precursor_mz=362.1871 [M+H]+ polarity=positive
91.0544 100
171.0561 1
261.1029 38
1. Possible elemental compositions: C22H23N3O2 (+2.2 ppm), C20H28NO3P (-2.4 ppm), C13H29ClFN3O5 (+5.1 ppm); 57 CHNOPSFCl formulas within 10 ppm
2. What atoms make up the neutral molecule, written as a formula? C22H23N3O2
3. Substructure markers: 91.0544 = benzyl/tropylium
4. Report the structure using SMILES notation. O=C(NCC1CCCO1)c1cn(Cc2ccccc2)nc1-c1ccccc1
5. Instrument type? Bruker timsTOF Pro 2
6. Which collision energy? 40 eV
7. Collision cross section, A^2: 192.8
